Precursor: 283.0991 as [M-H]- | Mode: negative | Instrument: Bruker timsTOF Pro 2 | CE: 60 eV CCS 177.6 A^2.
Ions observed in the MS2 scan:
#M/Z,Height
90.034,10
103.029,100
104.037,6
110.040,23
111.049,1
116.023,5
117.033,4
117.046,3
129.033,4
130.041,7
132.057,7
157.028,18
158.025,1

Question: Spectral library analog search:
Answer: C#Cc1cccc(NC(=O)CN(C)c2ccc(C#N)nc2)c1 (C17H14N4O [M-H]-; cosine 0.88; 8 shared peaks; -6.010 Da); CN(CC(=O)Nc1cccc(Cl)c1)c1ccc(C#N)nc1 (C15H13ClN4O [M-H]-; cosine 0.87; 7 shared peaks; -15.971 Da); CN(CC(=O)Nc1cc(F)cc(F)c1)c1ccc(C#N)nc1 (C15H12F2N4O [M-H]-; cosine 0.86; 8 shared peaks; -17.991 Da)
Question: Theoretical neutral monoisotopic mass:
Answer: 284.1073
Question: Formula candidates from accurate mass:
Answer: C15H21FS2 (-1.7 ppm), C12H19F3O2S (+2.1 ppm), C15H13FN4O (-3.4 ppm); 31 CHNOPSFCl formulas within 10 ppm
Question: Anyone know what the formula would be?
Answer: C15H13FN4O
Question: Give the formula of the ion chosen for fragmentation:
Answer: C15H12FN4O-
Question: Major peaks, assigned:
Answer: 157.028 C8H3N3O-; 130.041 C7H4N3-; 110.040 C6H5FN-; 103.029 C6H3N2-; 90.034 C6H4N-
Question: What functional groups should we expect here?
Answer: amide; nitrile; benzene ring; pyridine; aryl fluoride
Question: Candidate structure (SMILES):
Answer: CN(CC(=O)Nc1cccc(F)c1)c1ccc(C#N)nc1
Question: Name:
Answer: 2-[(6-cyanopyridin-3-yl)(methyl)amino]-N-(3-fluorophenyl)acetamide
